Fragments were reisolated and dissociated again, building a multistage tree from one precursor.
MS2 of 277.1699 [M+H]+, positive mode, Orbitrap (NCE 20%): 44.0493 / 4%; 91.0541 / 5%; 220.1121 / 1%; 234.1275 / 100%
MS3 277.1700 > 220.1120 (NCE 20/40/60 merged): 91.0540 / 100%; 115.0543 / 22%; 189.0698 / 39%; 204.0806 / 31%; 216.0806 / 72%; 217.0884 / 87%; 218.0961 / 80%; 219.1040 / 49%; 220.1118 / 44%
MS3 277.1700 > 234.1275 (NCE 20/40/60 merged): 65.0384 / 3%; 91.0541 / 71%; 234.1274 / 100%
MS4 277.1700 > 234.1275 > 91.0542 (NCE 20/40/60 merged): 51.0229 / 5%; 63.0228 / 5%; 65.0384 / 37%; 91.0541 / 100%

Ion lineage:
C19H21N2+ -(C3H7N)-> C16H14N+
C19H21N2+ -(C2H5N)-> C17H16N+ -(C10H9N)-> C7H7+
Assigned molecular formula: C19H20N2. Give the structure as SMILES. CN1CCc2c(c3ccccc3n2Cc2ccccc2)C1. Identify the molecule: Mebhydrolin.
